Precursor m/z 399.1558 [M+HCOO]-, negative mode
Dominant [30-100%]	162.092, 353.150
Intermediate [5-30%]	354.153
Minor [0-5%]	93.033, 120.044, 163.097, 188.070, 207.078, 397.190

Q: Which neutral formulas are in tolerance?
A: C10H20F2N8O4 (+0.1 ppm), C20H22N2O4 (-1.0 ppm), C13H27FN4O2S2 (+4.7 ppm), C16H28ClFO5 (-9.4 ppm); 67 CHNOPSFCl formulas within 10 ppm
Q: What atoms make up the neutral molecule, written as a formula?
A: C20H22N2O4
Q: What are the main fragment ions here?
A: 353.150 C20H21N2O4-; 162.092 C10H12NO-
Q: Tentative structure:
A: COC(=O)c1cccc(CNC(=O)NC2CC(C)Oc3ccccc32)c1
Q: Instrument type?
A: Bruker timsTOF Pro 2
Q: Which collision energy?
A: 20 eV
Q: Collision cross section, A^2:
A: 214.2
